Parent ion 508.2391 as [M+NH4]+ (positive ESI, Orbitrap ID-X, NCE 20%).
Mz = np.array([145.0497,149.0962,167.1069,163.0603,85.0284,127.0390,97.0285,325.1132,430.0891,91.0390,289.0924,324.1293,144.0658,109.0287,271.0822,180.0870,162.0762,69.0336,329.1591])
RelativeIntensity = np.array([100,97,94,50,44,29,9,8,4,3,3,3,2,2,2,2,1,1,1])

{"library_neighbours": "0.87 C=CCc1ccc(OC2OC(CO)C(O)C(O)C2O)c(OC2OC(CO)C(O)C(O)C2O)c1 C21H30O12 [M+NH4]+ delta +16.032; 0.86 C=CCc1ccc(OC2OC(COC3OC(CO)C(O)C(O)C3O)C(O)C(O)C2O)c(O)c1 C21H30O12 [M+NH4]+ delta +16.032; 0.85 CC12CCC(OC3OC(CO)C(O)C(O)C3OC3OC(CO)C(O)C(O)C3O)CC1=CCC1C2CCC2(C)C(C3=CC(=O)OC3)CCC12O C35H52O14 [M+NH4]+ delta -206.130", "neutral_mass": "490.2050", "formula": "C22H34O12", "class": "Organic oxygen compounds > Organooxygen compounds > Carbohydrates and carbohydrate conjugates", "smiles": "CC1=C(C(=O)OC2OC(COC3OC(CO)C(O)C(O)C3O)C(O)C(O)C2O)C(C)(C)CC=C1", "name": "jasminoside R"}
